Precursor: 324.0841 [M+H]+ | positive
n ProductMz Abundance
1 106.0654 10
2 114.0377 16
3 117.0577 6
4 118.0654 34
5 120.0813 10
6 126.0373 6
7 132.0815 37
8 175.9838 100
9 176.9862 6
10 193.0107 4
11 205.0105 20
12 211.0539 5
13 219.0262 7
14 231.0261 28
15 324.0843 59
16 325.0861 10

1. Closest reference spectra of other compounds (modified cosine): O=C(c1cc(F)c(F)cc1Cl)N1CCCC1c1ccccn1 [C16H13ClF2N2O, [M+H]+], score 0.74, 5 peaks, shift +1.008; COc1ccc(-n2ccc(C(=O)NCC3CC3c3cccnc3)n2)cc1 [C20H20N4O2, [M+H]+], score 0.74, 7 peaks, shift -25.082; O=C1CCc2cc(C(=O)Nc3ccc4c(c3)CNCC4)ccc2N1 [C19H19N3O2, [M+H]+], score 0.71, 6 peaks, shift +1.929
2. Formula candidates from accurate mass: C14H17N3O2S2 (+1.9 ppm), C7H20ClFN5O2PS (+6.3 ppm), C15H18NO3PS (+7.2 ppm); 68 CHNOPSFCl formulas within 10 ppm
3. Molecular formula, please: C14H17N3O2S2
4. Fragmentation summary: 231.0261 C8H11N2O2S2+, 219.0262 C7H11N2O2S2+, 175.9838 C5H6NO2S2+, 132.0815 C9H10N+, 120.0813 C8H10N+, 118.0654 C8H8N+, 114.0377 C5H8NS+, 106.0654 C7H8N+
5. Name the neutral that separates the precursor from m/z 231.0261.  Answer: C6H7N
6. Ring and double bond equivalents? 8
7. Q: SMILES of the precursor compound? Cc1nc(C)c(S(=O)(=O)N2CC(Nc3ccccc3)C2)s1
8. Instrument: Bruker timsTOF Pro 2
9. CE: 20 eV
10. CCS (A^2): 172.1
